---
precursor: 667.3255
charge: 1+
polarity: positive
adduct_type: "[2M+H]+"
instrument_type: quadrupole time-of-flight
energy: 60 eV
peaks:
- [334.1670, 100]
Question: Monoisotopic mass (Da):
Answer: 333.1590
Question: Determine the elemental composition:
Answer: C19H19N5O
Question: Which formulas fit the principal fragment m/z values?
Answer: 334.1670 C19H20N5O+
